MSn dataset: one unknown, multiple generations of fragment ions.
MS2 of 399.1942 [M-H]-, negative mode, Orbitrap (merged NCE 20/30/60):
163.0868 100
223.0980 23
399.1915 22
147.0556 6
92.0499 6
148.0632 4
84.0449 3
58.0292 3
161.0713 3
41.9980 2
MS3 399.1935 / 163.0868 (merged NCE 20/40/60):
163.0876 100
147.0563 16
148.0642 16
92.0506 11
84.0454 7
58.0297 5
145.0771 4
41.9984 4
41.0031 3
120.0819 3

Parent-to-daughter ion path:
C23H23N6O-, minus C14H12N4 gives C9H11N2O-
FORMULA: C23H24N6O
SMILES: Cc1ccc(-c2nc3cnccn3c2NCCC(=O)NC(C)c2ccccn2)cc1
